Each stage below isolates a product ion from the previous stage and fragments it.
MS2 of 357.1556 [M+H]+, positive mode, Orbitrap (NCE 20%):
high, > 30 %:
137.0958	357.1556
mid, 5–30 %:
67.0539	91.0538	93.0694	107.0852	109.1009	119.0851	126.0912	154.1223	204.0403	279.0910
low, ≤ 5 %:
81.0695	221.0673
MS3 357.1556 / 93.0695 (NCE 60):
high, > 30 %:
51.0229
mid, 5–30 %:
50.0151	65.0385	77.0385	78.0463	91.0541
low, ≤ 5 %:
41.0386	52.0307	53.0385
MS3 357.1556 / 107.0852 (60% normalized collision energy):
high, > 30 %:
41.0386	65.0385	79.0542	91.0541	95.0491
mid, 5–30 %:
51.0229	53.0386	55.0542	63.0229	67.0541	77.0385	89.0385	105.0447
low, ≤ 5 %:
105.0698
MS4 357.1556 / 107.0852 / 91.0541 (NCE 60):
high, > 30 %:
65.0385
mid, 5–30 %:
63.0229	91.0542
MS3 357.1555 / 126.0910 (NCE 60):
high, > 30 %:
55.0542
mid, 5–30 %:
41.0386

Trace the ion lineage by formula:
C18H21N4O4+, minus C11H12N4O4 gives C7H9+
C18H21N4O4+, minus C10H10N4O4 gives C8H11+, minus CH4 gives C7H7+
C18H21N4O4+, minus C11H9N3O3 gives C7H12NO+
1. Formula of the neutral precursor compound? C18H20N4O4
2. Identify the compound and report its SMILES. Cc1cc(C(=O)NC2C3CCOC3C23CCC3)nc2[nH]c(=O)[nH]c(=O)c12
